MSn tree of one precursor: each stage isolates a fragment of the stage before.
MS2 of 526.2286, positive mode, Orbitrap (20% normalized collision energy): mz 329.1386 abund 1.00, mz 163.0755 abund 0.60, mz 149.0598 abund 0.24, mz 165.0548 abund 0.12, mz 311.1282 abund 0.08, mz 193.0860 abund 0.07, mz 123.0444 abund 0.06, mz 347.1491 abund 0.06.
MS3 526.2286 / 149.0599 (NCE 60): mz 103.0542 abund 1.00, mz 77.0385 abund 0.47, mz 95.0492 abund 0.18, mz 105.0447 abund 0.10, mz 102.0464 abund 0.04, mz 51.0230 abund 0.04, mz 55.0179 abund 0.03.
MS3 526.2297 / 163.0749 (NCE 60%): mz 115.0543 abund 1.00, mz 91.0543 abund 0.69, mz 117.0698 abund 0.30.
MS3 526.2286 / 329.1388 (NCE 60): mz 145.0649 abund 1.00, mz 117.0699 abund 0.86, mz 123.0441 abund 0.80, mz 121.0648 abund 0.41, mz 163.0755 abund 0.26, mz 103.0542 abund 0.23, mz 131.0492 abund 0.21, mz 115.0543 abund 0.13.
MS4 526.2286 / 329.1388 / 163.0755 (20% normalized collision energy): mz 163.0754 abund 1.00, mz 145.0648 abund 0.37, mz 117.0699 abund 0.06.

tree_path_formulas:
C25H36NO11+, minus C16H27NO9 gives C9H9O2+
C25H36NO11+, minus C15H25NO9 gives C10H11O2+
C25H36NO11+, minus C6H15NO6 gives C19H21O5+, minus C9H10O3 gives C10H11O2+
ADDUCT: [M+NH4]+
FORMULA: C25H32O11
CLASS: Diarylheptanoids / Linear diarylheptanoids
SMILES: O=C(CCc1ccc(O)c(O)c1)CC(CCc1ccc(O)c(O)c1)OC1OC(CO)C(O)C(O)C1O
NAME: Hirsutanonol5-O-glucoside
MAIN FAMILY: Betulaceae
